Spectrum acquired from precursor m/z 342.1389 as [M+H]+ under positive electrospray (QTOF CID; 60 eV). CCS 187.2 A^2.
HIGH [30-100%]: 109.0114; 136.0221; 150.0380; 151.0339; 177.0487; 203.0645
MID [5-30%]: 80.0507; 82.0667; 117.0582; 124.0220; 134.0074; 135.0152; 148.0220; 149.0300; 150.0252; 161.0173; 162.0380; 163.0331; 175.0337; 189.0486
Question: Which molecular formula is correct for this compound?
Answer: C17H19N5OS
Question: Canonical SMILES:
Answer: c1ccc2sc(N3CCN(Cc4noc(C5CC5)n4)CC3)nc2c1
